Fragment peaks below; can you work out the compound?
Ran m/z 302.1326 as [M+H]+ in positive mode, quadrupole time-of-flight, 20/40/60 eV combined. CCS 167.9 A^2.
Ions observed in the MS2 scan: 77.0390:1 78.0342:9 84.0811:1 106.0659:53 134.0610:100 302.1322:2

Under [M+H]+, neutral M equals 302.1326 - 1.0073 = 301.1253 Da.
Formula: C16H19N3OS, +1.5 ppm, RDBE 9 (one of 33 candidates at 10 ppm).
Peak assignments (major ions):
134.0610 C8H8NO+, loss of C8H12N2S
106.0659 C7H8N+, loss of C9H12N2OS
78.0342 C5H4N+, loss of C11H16N2OS
Substructure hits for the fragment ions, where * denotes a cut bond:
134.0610 *C(=O)CCc1ccccn1
106.0659 *CCc1ccccn1
78.0342 *c1ccccn1
It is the C16H19N3OS compound drawn as O=C(CCc1ccccn1)N1CCCCC1c1nccs1.
